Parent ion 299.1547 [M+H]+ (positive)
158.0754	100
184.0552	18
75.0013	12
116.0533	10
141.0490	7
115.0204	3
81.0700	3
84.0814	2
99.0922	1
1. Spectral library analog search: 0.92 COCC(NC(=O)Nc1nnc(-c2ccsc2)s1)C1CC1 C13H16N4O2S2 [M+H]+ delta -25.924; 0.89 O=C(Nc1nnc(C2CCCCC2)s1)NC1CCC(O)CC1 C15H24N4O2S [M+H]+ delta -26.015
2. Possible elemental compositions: C10H21ClF2N6 (-3.4 ppm), C13H22N4O2S (+3.6 ppm), C12H24ClFN2O3 (+4.9 ppm), C18H22N2S (-9.9 ppm); 28 CHNOPSFCl formulas within 10 ppm
3. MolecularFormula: C13H22N4O2S
4. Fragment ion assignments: 184.0552 C7H10N3OS+, 158.0754 C6H12N3S+, 141.0490 C6H9N2S+
5. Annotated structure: O=C(Nc1nnc(CCCC)s1)NC1(CO)CCCC1
6. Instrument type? Bruker timsTOF Pro 2
7. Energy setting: 40 eV
8. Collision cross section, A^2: 174.6
